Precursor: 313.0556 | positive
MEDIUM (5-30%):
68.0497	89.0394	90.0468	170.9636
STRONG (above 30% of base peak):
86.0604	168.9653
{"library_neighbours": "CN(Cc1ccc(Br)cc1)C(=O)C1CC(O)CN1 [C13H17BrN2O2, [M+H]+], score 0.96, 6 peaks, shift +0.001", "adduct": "[M+H]+", "formula": "C13H17BrN2O2", "precursor_ion": "C13H18BrN2O2+", "fragments": "168.9653 C7H6Br+; 90.0468 C7H6+; 89.0394 C7H5+; 86.0604 C4H8NO+; 68.0497 C4H6N+", "smiles": "Brc1ccccc1CN(C)C(=O)C1CC(O)CN1", "instrument": "Bruker timsTOF Pro 2", "collision_energy": "60 eV", "ccs": "163.1"}
